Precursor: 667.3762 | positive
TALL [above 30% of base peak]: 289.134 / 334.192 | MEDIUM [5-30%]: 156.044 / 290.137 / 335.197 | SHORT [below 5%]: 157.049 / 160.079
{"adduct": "[2M+H]+", "formula": "C21H23N3O", "fragments": "334.192 C21H24N3O+; 289.134 C19H17N2O+; 156.044 C10H6NO+", "groups": "amide, tertiary amine, benzene ring, pyridine", "smiles": "CN(C)Cc1ccc(CN(C)C(=O)c2ccc3ncccc3c2)cc1", "instrument": "Bruker timsTOF Pro 2", "collision_energy": "stepped 20/40/60 eV"}
